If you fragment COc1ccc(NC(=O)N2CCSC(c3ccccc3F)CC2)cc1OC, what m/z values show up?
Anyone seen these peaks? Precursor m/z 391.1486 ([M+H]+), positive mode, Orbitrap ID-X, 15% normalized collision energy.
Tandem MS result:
90.037 = 24 C3H8NS+ | 116.016 = 46 C4H6NOS+ | 135.060 = 3 C9H8F+ | 212.090 = 100 C11H15FNS+ | 238.070 = 13 C12H13FNOS+ | 269.096 = 5 C12H17N2O3S+ | 391.149 = 34 C20H24FN2O3S+
